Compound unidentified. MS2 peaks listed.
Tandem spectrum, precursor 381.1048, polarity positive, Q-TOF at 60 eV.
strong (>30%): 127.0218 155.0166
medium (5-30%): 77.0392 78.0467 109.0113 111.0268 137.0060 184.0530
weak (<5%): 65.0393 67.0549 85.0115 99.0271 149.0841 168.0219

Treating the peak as [M+H]+ leaves a neutral of 381.1048 - 1.0073 = 380.0975 Da.
166 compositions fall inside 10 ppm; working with C18H21ClN2O3S (+3.6 ppm; RDBE 9).
Product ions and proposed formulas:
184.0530 C9H11ClNO+, loss of C9H11NO2S
155.0166 C7H7O2S+, loss of C11H15ClN2O
137.0060 C7H5OS+, loss of C11H17ClN2O2
127.0218 C6H7OS+, loss of C12H15ClN2O2
111.0268 C6H7S+, loss of C12H15ClN2O3
109.0113 C6H5S+, loss of C12H17ClN2O3
85.0115 C4H5S+, loss of C14H17ClN2O3
78.0467 C6H6+, loss of C12H16ClN2O3S
77.0392 C6H5+, loss of C12H17ClN2O3S; phenyl
Here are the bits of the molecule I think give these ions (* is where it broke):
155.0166 *Cc1cc(C(=O)O)sc1C
137.0060 *Cc1cc(C(*)=O)sc1C
127.0218 *C(=O)c1cc(*)c(C)s1
111.0268 *Cc1cc(*)sc1C
Answer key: 4-{[4-(2-chloro-5-methoxyphenyl)piperazin-1-yl]methyl}-5-methylthiophene-2-carboxylic acid (C18H21ClN2O3S); SMILES COc1ccc(Cl)c(N2CCN(Cc3cc(C(=O)O)sc3C)CC2)c1
